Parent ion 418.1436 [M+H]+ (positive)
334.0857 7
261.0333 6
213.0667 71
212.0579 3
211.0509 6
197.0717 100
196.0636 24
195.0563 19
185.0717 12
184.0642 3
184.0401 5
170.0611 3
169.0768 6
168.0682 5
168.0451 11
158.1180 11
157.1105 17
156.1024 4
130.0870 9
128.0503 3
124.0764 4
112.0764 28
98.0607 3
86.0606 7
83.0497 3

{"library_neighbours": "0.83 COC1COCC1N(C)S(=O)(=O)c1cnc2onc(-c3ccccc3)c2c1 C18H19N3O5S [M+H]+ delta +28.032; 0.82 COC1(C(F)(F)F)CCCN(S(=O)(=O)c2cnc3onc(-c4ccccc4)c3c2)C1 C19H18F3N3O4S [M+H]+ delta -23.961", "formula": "C20H23N3O5S", "fragments": "334.0857 C15H16N3O4S+; 197.0717 C12H9N2O+; 196.0636 C6H14NO4S+; 195.0563 C12H7N2O+; 158.1180 C8H16NO2+; 157.1105 C8H15NO2+; 130.0870 C6H12NO2+; 112.0764 C6H10NO+", "groups": "methoxy, sulfonamide, benzene ring, pyridine", "smiles": "COCCN(C1CCOC1C)S(=O)(=O)c1cnc2onc(-c3ccccc3)c2c1", "name": "N-(2-methoxyethyl)-N-(2-methyloxolan-3-yl)-3-phenyl-[1,2]oxazolo[5,4-b]pyridine-5-sulfonamide", "instrument": "Bruker timsTOF Pro 2", "collision_energy": "40 eV", "ccs": "192.1"}
